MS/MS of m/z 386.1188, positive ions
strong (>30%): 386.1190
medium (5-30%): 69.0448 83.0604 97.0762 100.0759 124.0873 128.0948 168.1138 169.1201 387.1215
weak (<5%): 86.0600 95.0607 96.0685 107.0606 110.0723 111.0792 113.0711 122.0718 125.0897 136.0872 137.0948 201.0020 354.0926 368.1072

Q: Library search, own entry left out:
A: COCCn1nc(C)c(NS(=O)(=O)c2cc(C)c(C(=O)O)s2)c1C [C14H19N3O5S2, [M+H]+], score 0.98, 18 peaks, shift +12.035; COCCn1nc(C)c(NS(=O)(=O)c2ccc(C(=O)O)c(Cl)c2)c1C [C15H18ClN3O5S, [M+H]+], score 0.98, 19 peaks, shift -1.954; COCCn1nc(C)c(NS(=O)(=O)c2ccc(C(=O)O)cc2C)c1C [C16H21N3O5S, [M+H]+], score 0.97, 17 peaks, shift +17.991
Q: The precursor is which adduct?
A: [M+H]+
Q: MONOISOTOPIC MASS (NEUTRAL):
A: 385.1108
Q: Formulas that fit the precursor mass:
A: C15H18F2N5O3P (0.0 ppm), C16H20FN3O5S (+2.0 ppm), C17H13F2N7O2 (+4.3 ppm), C12H20FN3O10 (-4.5 ppm); 134 CHNOPSFCl formulas within 10 ppm
Q: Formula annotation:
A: C16H20FN3O5S
Q: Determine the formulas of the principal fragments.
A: 124.0873 C6H10N3+, 97.0762 C5H9N2+, 96.0685 C5H8N2+
Q: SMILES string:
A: COCCn1nc(C)c(NS(=O)(=O)c2cc(F)c(C)c(C(=O)O)c2)c1C
Q: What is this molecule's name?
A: 3-fluoro-5-{[1-(2-methoxyethyl)-3,5-dimethyl-1H-pyrazol-4-yl]sulfamoyl}-2-methylbenzoic acid
Q: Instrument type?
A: Bruker timsTOF Pro 2
Q: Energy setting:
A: 20/40/60 eV combined
Q: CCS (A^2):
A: 183.3
